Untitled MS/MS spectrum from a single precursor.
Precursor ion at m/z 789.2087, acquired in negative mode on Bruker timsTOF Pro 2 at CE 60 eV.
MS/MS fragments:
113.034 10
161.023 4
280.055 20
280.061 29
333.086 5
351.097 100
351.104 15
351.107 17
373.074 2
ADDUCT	[2M-H]-
NEUTRAL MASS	395.1093
PRECURSOR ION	C36H31F6N6O8-
FORMULA	C18H16F3N3O4
RDBE	11
SMILES	NC(=O)NC(=O)CCNC(=O)c1cccc(Oc2cccc(C(F)(F)F)c2)c1
